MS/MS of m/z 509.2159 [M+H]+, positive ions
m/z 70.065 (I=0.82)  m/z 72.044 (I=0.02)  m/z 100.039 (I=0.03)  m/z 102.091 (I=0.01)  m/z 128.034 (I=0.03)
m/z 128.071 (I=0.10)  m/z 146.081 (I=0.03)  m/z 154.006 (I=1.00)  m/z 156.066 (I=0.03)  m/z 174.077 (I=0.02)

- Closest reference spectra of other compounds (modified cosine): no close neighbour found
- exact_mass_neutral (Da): 508.2089
- Possible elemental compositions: C24H33ClN4O6 (-0.5 ppm), C21H37Cl2F3N2O4 (+0.7 ppm), C15H37N6O9PS (+1.2 ppm), C23H30F2N6O3S (+3.6 ppm), C19H35F3N2O8S (+3.9 ppm); 168 CHNOPSFCl formulas within 5 ppm
- What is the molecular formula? C24H33ClN4O6
- Product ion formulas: 154.006 C7H5ClNO+; 128.071 C6H10NO2+; 70.065 C4H8N+
- To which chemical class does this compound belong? Amino acids, peptides, and analogues
- Proposed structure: O=C(NC1CC(=O)OC1OCC)C1CCCN1C(=O)C(NC(=O)c1ccc(N)c(Cl)c1)C(C)(C)C
- Identified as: Belnacasan
- Instrument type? Orbitrap ID-X
- Which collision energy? NCE 60
